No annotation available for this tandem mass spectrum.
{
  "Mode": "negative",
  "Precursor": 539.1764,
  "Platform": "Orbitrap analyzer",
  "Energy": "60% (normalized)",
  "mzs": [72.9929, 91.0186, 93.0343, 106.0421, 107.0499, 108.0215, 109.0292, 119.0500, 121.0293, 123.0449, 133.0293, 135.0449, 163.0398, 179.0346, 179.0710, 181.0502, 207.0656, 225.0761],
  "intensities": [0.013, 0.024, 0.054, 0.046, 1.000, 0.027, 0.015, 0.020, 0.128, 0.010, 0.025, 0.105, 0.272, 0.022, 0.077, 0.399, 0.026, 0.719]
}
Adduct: [M+HCOO]-
Neutral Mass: 494.1788
Formula: C24H30O11
Class: Carbohydrates and carbohydrate conjugates
Smiles: CC(O)C(O)(Cc1ccc(O)cc1)C(=O)OCc1ccc(OC2OC(CO)C(O)C(O)C2O)cc1
Name: challenge-204
